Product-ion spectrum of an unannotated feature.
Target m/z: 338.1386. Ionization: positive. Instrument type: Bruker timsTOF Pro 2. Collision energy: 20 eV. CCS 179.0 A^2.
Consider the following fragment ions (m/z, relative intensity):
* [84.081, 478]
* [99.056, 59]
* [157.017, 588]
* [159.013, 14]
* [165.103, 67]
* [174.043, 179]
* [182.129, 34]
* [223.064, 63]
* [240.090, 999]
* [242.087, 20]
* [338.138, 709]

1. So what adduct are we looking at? [M+H]+
2. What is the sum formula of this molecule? C15H20ClN5O2
3. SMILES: CCc1n[nH]c(C(=O)NC2CCCC2Oc2cnn(C)c2)c1Cl
4. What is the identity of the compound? 4-chloro-3-ethyl-N-[(1S,2R)-2-[(1-methyl-1H-pyrazol-4-yl)oxy]cyclopentyl]-1H-pyrazole-5-carboxamide
